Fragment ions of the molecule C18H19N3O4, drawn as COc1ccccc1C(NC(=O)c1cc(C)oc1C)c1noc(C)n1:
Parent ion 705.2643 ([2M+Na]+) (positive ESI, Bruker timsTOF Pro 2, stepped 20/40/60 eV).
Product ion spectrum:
Dominant, > 30 % at m/z 364.1276 [C18H19N3NaO4+].
Intermediate, 5–30 % at m/z 123.0445 [C7H7O2+].
Minor, ≤ 5 % at m/z 280.0946 [C15H15NNaO3+]	258.1130 [C15H16NO3+].
Ion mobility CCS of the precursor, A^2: 271.3
